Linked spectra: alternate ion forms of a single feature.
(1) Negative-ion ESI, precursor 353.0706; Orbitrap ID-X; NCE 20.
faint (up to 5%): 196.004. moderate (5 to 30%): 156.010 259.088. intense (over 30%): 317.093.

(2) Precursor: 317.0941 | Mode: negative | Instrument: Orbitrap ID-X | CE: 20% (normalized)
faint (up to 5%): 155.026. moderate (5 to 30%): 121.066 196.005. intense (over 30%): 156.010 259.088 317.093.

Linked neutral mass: 318.1012 from 353.0706 as [M+Cl]-; 318.1014 from 317.0941 as [M-H]-
formula: C16H15FN2O4
fragments: from the [M-H]- precursor, 259.088 C14H12FN2O2-; 196.005 C8H3FNO4-; 121.066 C8H9O-
smiles: CCc1ccc(OCC(=O)Nc2ccc(F)c([N+](=O)[O-])c2)cc1
